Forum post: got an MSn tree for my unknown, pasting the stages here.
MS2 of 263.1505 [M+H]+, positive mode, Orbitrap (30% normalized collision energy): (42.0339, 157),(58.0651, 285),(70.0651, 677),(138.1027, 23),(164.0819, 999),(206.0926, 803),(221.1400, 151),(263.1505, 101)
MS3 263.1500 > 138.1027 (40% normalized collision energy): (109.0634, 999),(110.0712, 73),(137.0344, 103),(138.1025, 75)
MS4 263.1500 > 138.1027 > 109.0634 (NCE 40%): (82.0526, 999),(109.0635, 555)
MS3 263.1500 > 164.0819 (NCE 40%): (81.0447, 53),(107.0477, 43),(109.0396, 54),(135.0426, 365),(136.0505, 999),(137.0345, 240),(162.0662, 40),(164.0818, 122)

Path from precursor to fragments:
C13H19N4O2+ -(C6H7NO2)-> C7H12N3+ -(C2H5)-> C5H7N3+
C13H19N4O2+ -(C5H9NO)-> C8H10N3O+
Formula	C13H18N4O2
Smiles	C(=O)(Nc1ccc(N(CC)C(C)=O)nc1)NC1CC1
